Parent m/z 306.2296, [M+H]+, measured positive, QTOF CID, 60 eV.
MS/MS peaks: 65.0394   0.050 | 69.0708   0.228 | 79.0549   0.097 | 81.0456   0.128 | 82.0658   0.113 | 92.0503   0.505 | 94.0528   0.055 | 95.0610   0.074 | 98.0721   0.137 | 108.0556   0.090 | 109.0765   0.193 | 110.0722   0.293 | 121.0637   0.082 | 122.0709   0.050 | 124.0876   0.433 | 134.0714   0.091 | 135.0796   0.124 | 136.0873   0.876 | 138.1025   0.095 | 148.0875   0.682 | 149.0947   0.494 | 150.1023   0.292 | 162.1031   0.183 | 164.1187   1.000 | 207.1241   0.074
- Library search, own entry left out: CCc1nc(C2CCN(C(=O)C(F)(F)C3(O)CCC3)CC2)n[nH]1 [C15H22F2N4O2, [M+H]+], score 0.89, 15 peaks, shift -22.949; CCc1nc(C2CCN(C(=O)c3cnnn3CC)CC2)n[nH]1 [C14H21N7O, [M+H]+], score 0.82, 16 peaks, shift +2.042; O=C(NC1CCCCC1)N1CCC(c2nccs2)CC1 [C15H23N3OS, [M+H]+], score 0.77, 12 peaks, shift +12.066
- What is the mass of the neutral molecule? 305.2216
- Proposed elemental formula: C16H27N5O
- Report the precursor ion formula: C16H28N5O+
- Key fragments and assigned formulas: 164.1187 C9H14N3+; 148.0875 C8H10N3+; 136.0873 C7H10N3+; 124.0876 C6H10N3+; 92.0503 C6H6N+
- Please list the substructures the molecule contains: urea, piperidine
- What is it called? N-cyclopentyl-4-(5-ethyl-1H-1,2,4-triazol-3-yl)-N-methylpiperidine-1-carboxamide
- Molecular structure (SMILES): C(C)c1nc(C2CCN(C(=O)N(C)C3CCCC3)CC2)n[nH]1
